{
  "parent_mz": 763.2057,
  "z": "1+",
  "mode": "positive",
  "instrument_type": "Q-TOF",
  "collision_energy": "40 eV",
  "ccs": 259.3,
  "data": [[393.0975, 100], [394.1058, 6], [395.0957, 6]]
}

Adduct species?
[2M+Na]+
Chemical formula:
C20H19ClN2O3
Which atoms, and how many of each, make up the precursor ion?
C40H38Cl2N4NaO6+
